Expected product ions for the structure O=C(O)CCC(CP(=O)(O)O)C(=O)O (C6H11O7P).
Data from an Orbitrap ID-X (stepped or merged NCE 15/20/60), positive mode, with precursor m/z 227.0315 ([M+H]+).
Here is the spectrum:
"m/z","intensité"
"55.018","46"
"55.054","7"
"57.033","6"
"71.049","14"
"121.005","22"
"135.021","5"
"149.000","16"
"163.016","6"
"191.011","45"
"209.021","100"
